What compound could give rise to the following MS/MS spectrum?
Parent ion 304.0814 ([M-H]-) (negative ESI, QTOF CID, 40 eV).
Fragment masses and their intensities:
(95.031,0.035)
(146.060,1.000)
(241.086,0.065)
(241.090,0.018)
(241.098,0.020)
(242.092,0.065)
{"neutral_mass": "305.0886", "precursor_ion": "C16H15FNO2S-", "formula": "C16H16FNO2S", "smiles": "Cc1c(CS(C)=O)cccc1NC(=O)c1cccc(F)c1", "name": "3-fluoro-N-[3-(methanesulfinylmethyl)-2-methylphenyl]benzamide"}
